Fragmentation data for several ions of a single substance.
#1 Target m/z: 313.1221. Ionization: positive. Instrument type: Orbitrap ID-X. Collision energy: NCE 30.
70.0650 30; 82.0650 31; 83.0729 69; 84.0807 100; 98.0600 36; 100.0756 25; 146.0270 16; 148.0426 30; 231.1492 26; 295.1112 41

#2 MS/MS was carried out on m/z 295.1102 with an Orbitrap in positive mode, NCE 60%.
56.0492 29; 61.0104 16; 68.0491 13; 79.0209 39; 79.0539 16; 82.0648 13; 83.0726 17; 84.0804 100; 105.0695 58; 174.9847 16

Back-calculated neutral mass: 312.1148 from 313.1221 as [M+H]+, 312.1135 from 295.1102 as [M+H-H2O]+.
- Elemental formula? C14H20N2O4S
- Identify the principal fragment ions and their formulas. from the [M+H]+ precursor, 295.1112 C14H19N2O3S+; 148.0426 C5H10NO2S+; 84.0807 C5H10N+; 83.0729 C5H9N+; 82.0650 C5H8N+
- Structure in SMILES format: O=C(O)c1cccc(CCNS(=O)(=O)N2CCCCC2)c1
